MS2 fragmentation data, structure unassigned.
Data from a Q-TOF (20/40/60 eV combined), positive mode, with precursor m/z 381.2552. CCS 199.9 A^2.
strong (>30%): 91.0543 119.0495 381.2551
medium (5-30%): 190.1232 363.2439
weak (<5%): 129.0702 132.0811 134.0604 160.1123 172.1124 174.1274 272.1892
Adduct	[M+H]+
Precursor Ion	C24H33N2O2+
Formula	C24H32N2O2
Groups	amide, alcohol, tertiary amine, benzene ring, piperidine
Smiles	CC(C)CNC(=O)c1cccc(CN2CCCC(CO)(c3ccccc3)C2)c1
